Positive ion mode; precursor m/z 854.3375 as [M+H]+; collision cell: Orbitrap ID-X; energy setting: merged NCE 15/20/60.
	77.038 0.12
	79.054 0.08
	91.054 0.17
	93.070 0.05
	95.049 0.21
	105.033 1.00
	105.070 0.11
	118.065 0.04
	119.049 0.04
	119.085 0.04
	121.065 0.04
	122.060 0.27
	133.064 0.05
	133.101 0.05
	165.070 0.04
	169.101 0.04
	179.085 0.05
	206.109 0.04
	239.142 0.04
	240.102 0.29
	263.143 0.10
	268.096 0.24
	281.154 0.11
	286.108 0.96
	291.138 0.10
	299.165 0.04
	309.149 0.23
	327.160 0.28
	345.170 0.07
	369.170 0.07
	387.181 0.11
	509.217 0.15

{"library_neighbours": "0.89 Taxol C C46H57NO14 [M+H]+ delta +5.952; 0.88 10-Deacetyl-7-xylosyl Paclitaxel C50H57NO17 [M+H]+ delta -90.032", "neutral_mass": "853.3310", "formula": "C47H51NO14", "fragments": "286.108 C16H16NO4+; 240.102 C15H14NO2+; 105.033 C7H5O+", "class": "Prenol lipids / Diterpenoids", "groups": "ester, amide, ketone, alcohol, benzene ring", "smiles": "CC(=O)OC1C(=O)C2(C)C(O)CC3OCC3(OC(C)=O)C2C(OC(=O)c2ccccc2)C2(O)CC(OC(=O)C(O)C(NC(=O)c3ccccc3)c3ccccc3)C(C)=C1C2(C)C", "main_family": "Taxaceae"}
